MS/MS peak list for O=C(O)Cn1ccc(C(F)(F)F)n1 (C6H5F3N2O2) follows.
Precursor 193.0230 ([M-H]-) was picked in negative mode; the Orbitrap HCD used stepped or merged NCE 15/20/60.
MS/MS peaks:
strong (>30%): 68.9952 [CF3-] 129.0266 [C5H3F2N2-] 149.0328 [C5H4F3N2-] 193.0227 [C6H4F3N2O2-]
medium (5-30%): 82.0093 89.0140 [C5HN2-] 135.0172 [C4H2F3N2-]
weak (<5%): 62.0031 [C4N-] 79.0297 [C4H3N2-] 109.0203 [C5H2FN2-]
